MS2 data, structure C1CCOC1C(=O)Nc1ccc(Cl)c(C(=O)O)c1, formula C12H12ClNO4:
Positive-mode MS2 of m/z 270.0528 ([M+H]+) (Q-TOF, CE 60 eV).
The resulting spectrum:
134.025(24) (C7H4NO2+);
123.995(28) (C6H3ClN+);
114.011(12);
106.029(46) (C6H4NO+);
99.000(100);
93.057(14) (C6H7N+);
72.984(12);
71.050(36) (C4H7O+)
